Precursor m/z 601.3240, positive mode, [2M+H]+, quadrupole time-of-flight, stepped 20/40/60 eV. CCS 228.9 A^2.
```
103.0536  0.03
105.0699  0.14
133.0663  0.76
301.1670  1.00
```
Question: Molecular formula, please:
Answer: C16H20N4O2
Question: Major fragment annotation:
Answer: 301.1670 C16H21N4O2+; 133.0663 C9H9O+; 105.0699 C8H9+
Question: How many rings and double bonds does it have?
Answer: 9
Question: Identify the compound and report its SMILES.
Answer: Cc1cccc(C(=O)N2CCC(c3nc(=O)[nH][nH]3)CC2)c1C
